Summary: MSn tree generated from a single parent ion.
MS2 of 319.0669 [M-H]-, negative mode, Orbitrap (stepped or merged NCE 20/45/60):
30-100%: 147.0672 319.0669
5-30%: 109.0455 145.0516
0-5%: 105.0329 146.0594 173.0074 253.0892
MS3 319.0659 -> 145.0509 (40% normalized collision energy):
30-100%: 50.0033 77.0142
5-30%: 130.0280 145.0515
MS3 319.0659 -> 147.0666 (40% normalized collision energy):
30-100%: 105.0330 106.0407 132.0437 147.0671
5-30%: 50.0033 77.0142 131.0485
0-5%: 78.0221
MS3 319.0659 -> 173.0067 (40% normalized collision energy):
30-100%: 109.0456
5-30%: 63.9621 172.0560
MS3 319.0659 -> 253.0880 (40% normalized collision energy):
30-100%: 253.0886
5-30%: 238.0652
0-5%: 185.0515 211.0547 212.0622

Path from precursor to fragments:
C14H12FN4O2S- -(C7H7FO2S)-> C7H5N4-
C14H12FN4O2S- -(C7H5FO2S)-> C7H7N4-
FORMULA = C14H13FN4O2S
NAME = 4-FLUORO-3-METHYL-N-{2-METHYL-[1,2,4]TRIAZOLO[1,5-A]PYRIDIN-8-YL}BENZENE-1-SULFONAMIDE
SMILES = Cc1nc2c(NS(=O)(=O)c3ccc(F)c(C)c3)cccn2n1
